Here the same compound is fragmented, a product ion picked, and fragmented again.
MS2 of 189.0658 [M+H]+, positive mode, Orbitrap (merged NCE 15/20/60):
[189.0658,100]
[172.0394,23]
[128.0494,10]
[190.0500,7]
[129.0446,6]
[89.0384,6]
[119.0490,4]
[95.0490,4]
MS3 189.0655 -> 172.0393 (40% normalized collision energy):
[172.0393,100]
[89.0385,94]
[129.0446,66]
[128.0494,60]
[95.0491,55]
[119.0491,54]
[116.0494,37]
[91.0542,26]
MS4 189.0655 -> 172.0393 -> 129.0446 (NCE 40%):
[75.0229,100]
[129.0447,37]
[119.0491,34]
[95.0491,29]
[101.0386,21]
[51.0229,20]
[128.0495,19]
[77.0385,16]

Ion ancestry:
C10H9N2O2+ -(H3N)-> C10H6NO2+
- Which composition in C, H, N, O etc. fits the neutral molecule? C10H8N2O2
- Translate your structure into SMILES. Nc1nccc2cc(C(=O)O)ccc12
